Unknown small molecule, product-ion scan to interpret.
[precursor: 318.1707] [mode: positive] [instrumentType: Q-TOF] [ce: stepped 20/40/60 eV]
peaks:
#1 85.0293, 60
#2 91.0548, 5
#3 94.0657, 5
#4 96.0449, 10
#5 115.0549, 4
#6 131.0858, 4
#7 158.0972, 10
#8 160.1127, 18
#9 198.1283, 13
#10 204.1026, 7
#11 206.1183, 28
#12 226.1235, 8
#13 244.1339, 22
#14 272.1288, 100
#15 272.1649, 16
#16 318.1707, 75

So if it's [M+H]+, the molecule itself is 318.1707 - 1.0073 = 317.1634 Da.
Accurate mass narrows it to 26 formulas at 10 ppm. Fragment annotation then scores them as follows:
C11H23N7O2S +0.1 ppm, 74%
C9H25FN5O4P +1.9 ppm, 74%
C18H23NO4 +2.3 ppm, 81%
C12H24N5O3P +5.5 ppm, 74%
C11H20FN7O3 +7.1 ppm, 76%
C18H23NO4 (+2.3 ppm, RDBE 8) gives the best fit to the product ions.
Annotated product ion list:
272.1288 C16H18NO3+, loss of ethanol (C2H6O)
244.1339 C15H18NO2+, loss of C3H6O2 (methyl acetate or propionic acid)
206.1183 C12H16NO2+, loss of C6H8O2
160.1127 C11H14N+, loss of C7H10O4
85.0293 C4H5O2+, loss of C14H19NO2
The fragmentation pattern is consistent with CCOC1CC1C(=O)N1CCC(C(=O)O)(c2ccccc2)CC1, formula C18H23NO4.
